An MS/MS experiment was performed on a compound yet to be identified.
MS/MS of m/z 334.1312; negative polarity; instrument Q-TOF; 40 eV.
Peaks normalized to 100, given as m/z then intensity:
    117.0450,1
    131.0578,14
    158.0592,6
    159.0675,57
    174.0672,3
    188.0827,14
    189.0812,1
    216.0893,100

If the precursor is [M-H]-, then M = 334.1312 + 1.0073 = 335.1385 Da.
Searched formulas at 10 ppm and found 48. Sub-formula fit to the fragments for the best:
C18H17N5O2 +0.8 ppm, 100%
C15H18FN5O3 -2.7 ppm, 100%
C16H22N3O3P -4.2 ppm, 100%
C17H21NO6 +4.7 ppm, 100%
Fragment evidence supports C18H17N5O2 and C17H21NO6 equally; accepted formula C18H17N5O2 at +0.8 ppm with RDBE 13.
Observed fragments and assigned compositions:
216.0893 C10H10N5O-, loss of C8H6O
159.0675 C8H7N4-, loss of C10H9NO2
158.0592 C10H8NO-, loss of C8H8N4O
Hence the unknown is c1cccc(CC(=O)NCC(=O)Nc2ccc(-c3nnc[nH]3)cc2)c1, corresponding to C18H17N5O2.
